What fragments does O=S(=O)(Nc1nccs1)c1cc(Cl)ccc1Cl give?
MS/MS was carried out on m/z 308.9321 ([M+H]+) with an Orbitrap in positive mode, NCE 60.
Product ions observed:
170.955   2 | 100.009   100 | 72.998   10 | 57.987   12
